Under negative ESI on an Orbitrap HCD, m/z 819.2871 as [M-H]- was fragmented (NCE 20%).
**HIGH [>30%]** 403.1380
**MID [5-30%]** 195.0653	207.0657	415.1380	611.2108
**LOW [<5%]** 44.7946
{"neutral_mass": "820.2942", "precursor_ion": "C43H47O16-", "fragments": "611.2108 C32H35O12-, 415.1380 C22H23O8-, 403.1380 C21H23O8-", "formula": "C43H48O16", "rdbe": "20", "class": "Diphenylmethanes", "groups": "ketone, phenol, benzene ring", "smiles": "c1(C(=O)CCC)c(O)c(CC2=C(O)C(C)(C)C(=O)C(C(C)=O)=C2O)c(O)c(Cc2c(O)c(CC3=C(O)C(C)(C)C(=O)C(C(C)=O)=C3O)c(O)c(C(=O)CCC)c2O)c1O", "name": "Dryocrassin ABBA"}
